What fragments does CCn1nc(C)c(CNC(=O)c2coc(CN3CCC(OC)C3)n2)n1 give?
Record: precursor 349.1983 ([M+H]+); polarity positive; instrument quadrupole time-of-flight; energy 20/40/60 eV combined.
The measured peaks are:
strong (>30%): 124.0875 [C6H10N3+] 114.0919 [C6H12NO+]
medium (5-30%): 349.1992 [C16H25N6O3+] 86.0608 [C4H8NO+] 82.0659 [C5H8N+]
weak (<5%): 224.1037 [C10H14N3O3+] 96.0561 [C4H6N3+] 84.0815 [C5H10N+]
